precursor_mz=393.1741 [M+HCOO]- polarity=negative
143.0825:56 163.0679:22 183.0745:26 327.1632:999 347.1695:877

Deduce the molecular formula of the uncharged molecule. C15H23F3N4O2
Which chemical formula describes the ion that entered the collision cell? C16H24F3N4O4-
Label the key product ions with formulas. 347.1695 C15H22F3N4O2-, 327.1632 C15H21F2N4O2-, 143.0825 C6H11N2O2-
What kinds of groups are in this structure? alcohol; urea; pyrrolidine; pyrazole; trifluoromethyl
Structure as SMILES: Cc1nn(CC(F)(F)F)c(C)c1C(C)NC(=O)N1CCCC1CO
Instrument: Bruker timsTOF Pro 2
Which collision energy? stepped 20/40/60 eV
Collision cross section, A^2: 189.2
